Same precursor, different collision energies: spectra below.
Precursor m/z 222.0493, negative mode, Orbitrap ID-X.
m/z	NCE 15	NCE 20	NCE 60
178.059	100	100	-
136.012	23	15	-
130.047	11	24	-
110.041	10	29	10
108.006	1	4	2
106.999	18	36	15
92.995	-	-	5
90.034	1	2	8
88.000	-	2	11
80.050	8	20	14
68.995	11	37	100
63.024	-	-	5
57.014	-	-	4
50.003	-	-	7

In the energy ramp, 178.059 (C6H7F3N3-) starts as the base peak and 68.995 (CF3-) ends as it.
1. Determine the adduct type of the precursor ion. [M-H]-
2. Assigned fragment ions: 178.059 C6H7F3N3-, 136.012 C3HF3N3-, 68.995 CF3-
3. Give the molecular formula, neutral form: C7H8F3N3O2
4. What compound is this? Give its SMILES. CC(C)n1nnc(C(=O)O)c1C(F)(F)F
